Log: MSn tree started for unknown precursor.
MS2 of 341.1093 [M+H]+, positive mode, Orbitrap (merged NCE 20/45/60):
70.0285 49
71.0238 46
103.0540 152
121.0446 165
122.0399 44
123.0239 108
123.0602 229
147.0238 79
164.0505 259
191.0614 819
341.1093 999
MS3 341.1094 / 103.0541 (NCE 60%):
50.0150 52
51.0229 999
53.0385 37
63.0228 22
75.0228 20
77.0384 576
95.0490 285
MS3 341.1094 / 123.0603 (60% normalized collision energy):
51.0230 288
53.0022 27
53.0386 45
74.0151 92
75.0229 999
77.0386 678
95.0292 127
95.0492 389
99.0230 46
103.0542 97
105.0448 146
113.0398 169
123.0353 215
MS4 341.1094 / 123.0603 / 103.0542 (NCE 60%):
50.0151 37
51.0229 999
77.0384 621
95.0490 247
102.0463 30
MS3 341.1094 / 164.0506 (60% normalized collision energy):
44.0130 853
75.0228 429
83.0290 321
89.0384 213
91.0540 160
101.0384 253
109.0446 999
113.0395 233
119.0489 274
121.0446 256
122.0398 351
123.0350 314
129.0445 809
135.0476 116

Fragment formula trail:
C19H15F2N2O2+, minus C11H8F2N2O2 gives C8H7+
C19H15F2N2O2+, minus C11H7FN2O2 gives C8H8F+, minus FH gives C8H7+
What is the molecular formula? C19H14F2N2O2
SMILES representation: CC(C(=O)c1ccc(F)cc1)n1cnc(-c2ccc(F)cc2)cc1=O
